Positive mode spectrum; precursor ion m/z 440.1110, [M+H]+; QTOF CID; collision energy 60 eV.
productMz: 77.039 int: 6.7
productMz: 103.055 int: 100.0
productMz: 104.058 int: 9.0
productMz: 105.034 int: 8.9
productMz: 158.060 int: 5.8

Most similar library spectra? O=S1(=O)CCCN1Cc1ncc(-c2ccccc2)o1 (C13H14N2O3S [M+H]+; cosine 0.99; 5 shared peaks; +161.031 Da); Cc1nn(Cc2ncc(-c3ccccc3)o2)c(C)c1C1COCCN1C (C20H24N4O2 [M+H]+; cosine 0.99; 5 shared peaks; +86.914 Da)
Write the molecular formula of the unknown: C22H21N3O3S2
Identify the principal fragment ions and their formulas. 158.060 C10H8NO+; 77.039 C6H5+
Characteristic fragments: 77.039 = phenyl
Annotated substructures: methoxy, thioether, benzene ring, thiophene, pyrimidine
Resolved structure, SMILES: COCCn1c(SCc2ncc(-c3ccccc3)o2)nc2sc3c(c2c1=O)CCC3
